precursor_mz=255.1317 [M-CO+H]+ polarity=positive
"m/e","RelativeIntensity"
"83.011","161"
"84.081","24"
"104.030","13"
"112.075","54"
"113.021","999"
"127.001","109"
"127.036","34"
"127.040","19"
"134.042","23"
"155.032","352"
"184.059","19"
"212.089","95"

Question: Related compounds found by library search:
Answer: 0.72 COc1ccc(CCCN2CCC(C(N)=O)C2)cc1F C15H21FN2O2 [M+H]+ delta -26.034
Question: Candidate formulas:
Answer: C11H17F3N2O3 (+0.7 ppm), C15H20FO2P (+3.0 ppm), C19H19Cl (+6.4 ppm), C13H24ClFOS (-9.6 ppm); 26 CHNOPSFCl formulas within 10 ppm
Question: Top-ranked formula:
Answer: C11H17F3N2O3
Question: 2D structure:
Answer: O(CCC(=O)N1CCCNC(=O)C1C)CC(F)(F)F
Question: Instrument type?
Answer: Bruker timsTOF Pro 2
Question: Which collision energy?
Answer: 40 eV
Question: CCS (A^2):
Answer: 147.7
